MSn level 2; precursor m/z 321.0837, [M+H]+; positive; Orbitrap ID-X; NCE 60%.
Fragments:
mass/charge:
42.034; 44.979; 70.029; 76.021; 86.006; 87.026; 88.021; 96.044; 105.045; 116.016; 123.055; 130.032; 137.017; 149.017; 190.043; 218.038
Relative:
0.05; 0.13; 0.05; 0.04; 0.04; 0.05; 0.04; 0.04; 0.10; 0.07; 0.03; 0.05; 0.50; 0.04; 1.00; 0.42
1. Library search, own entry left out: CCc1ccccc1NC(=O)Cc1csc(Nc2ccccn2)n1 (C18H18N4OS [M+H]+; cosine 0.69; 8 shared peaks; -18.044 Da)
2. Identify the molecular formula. C14H16N4OS2
3. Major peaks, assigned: 218.038 C10H8N3OS+, 190.043 C9H8N3S+, 137.017 C6H5N2S+, 130.032 C5H8NOS+, 116.016 C4H6NOS+, 87.026 C4H7S+, 44.979 CHS+, 42.034 C2H4N+
4. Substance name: N-[4-METHYL-5-(THIOMORPHOLINE-4-CARBONYL)-1,3-THIAZOL-2-YL]PYRIDIN-2-AMINE
5. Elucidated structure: Cc1nc(Nc2ccccn2)sc1C(=O)N1CCSCC1
